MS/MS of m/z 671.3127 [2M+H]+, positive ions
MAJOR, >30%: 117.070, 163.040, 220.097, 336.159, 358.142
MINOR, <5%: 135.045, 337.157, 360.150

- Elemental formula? C21H21NO3
- Assigned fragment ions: 336.159 C21H22NO3+, 220.097 C12H14NO3+, 163.040 C9H7O3+
- Predicted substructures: carboxylic acid, amide, benzene ring
- Give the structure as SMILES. O=C(O)Cc1cccc(C(=O)N(C2CC2)C2CCc3ccccc32)c1
- Which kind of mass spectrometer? Bruker timsTOF Pro 2
- Collision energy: stepped 20/40/60 eV
- CCS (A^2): 251.1
